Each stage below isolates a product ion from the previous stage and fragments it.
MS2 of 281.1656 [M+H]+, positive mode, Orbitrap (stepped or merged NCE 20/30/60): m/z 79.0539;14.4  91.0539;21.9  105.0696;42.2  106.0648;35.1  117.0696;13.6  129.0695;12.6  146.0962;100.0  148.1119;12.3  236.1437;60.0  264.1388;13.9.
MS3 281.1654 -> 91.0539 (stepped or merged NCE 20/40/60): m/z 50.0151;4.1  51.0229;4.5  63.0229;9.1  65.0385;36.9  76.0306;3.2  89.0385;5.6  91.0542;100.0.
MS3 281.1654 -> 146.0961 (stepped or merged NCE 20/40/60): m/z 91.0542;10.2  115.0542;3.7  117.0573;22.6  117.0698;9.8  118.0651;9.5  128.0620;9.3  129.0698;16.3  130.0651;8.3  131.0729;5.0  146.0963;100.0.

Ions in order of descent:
C18H21N2O+ -(C11H14N2O)-> C7H7+
C18H21N2O+ -(C8H9NO)-> C10H12N+
Question: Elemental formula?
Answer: C18H20N2O
Question: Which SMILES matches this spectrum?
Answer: c1ccc2c(c1)CCCN(C(=O)C(N)c1ccccc1)C2
